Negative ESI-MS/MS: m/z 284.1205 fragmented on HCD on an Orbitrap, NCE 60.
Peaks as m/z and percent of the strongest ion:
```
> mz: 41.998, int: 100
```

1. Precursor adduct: [M-H]-
2. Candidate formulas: C16H16FN3O (+0.1 ppm), C18H20ClN (-2.3 ppm), C8H20FN5O3S (+2.4 ppm), C11H16F5N3 (+4.7 ppm); 9 CHNOPSFCl formulas within 5 ppm
3. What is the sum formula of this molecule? C16H16FN3O
4. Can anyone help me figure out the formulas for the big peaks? 41.998 CNO-
5. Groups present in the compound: amide; benzene ring; pyrimidine; aryl fluoride
6. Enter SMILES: Cc1cc(CNC(=O)C2CC2c2ccc(F)cc2)ncn1
